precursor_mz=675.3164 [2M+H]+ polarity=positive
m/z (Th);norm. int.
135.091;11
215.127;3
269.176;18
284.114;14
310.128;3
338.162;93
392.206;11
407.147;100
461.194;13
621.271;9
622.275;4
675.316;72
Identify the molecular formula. C18H19N5O2. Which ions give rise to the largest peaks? 338.162 C18H20N5O2+; 284.114 C14H14N5O2+; 135.091 C8H11N2+. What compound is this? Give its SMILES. Cc1nn(C)c2nc(C=Cc3cnn(C4CCC4)c3)cc(C(=O)O)c12. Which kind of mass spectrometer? Bruker timsTOF Pro 2. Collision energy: 40 eV. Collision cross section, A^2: 267.4.
